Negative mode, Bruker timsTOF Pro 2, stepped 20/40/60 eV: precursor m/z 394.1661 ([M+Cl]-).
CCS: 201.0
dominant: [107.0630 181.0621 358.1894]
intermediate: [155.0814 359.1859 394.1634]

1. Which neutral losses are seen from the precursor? ClH (hydrogen chloride) to 358.1894
2. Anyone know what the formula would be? C18H25N5O3
3. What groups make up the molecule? urea; pyridine
4. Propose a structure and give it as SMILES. O1CCC(C(NC(=O)Nc2ccncc2C)c2nc(C(C)C)no2)CC1
